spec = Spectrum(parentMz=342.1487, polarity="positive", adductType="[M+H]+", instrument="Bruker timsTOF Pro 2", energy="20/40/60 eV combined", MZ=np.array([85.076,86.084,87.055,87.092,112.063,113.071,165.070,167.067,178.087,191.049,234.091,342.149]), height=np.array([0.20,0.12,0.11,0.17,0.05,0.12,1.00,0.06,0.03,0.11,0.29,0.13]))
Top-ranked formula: C15H23N3O4S
SMILES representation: Cc1ccc(OCCNC(=O)N2CCN(S(C)(=O)=O)CC2)cc1
